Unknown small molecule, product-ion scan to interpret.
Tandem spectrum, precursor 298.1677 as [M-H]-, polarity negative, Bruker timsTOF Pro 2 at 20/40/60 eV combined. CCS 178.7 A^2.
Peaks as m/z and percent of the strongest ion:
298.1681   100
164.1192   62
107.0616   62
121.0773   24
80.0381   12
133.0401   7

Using [M-H]-, the arithmetic 298.1677 + 1.0073 gives 299.1750 Da for M.
Got 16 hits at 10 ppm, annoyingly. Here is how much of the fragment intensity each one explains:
C16H21N5O +1.2 ppm, 100%
C13H22FN5O2 -2.6 ppm, 100%
C14H26N3O2P -4.3 ppm, 100%
Parsimony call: C16H21N5O (+1.2 ppm, RDBE 9) beats C13H22FN5O2, which covers the fragments equally but needs more heteroatom kinds.
Main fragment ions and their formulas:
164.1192 C9H14N3-, loss of C7H6N2O
133.0401 C7H5N2O-, loss of C9H15N3
121.0773 C7H9N2-, loss of C9H11N3O
107.0616 C6H7N2-, loss of C10H13N3O
80.0381 C4H4N2-, loss of C12H16N3O
Assign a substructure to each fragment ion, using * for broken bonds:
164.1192 *N(C)CC1CCc2nccn2C1
133.0401 *C(=O)Nc1ccnc(C)c1
121.0773 *C1CCc2nccn2C1
107.0616 *Nc1ccnc(C)c1
Our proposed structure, Cc1cc(NC(=O)N(C)CC2CCc3nccn3C2)ccn1, matches the formula C16H21N5O.
